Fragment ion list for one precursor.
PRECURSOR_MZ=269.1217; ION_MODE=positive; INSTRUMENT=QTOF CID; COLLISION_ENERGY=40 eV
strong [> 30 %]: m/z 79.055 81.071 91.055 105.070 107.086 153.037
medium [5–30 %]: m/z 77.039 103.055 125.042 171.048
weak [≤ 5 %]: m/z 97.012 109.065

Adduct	[M+H]+
Formula	C14H20O3S
Smiles	O1CCCCC1CS(=O)(=O)c1ccc(C)c(C)c1
